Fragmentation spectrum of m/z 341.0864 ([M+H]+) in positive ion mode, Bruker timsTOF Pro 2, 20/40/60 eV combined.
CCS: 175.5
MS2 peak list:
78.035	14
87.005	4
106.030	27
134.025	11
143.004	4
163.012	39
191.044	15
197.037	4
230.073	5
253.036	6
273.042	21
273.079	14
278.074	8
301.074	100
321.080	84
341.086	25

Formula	C14H11F3N4O3
Smiles	CCn1cc(C(=O)Nc2ccc3oc(=O)[nH]c3c2)c(C(F)(F)F)n1
